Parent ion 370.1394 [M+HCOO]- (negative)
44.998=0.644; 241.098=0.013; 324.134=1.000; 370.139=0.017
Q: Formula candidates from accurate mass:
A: C12H20N7O2P (-1.3 ppm), C16H18F3N3O (+3.1 ppm), C18H19N3O3 (-4.4 ppm); 21 CHNOPSFCl formulas within 5 ppm
Q: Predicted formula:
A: C18H19N3O3
Q: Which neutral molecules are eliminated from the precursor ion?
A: CH2O2 (formic acid from the adduct) to 324.134
Q: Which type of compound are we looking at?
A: Pyridines and derivatives / Pyridinecarboxylic acids and derivatives
Q: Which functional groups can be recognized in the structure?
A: amide, benzene ring, pyridine
Q: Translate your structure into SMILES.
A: CNC(=O)c1cc(C(=O)NC2CC2)cn(Cc2ccccc2)c1=O
Q: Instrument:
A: Orbitrap ID-X
Q: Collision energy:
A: NCE 15%
